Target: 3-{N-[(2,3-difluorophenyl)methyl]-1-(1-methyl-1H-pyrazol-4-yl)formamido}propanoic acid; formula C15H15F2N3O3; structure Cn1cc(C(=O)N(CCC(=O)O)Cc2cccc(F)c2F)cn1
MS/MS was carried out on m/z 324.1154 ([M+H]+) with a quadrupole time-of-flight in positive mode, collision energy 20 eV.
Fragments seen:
109.040 100
127.051 9
156.063 13 C8H8F2N+
198.073 8 C10H10F2NO+
306.105 2 C15H14F2N3O2+
CCS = 168.3
